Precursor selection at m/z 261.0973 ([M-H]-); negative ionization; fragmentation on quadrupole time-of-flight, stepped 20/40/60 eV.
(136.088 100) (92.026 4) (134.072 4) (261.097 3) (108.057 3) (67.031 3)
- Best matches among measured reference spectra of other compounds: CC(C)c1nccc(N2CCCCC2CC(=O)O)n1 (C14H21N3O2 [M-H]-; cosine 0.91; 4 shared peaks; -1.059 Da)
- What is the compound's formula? C10H13F3N4O
- Ion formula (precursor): C10H12F3N4O-
- RDBE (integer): 5
- Substructures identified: urea, pyrrolidine, pyrazole, trifluoromethyl
- Best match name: 2-(1H-pyrazol-5-yl)-N-(2,2,2-trifluoroethyl)pyrrolidine-1-carboxamide
- Suggested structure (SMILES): O=C(NCC(F)(F)F)N1CCCC1c1ccn[nH]1
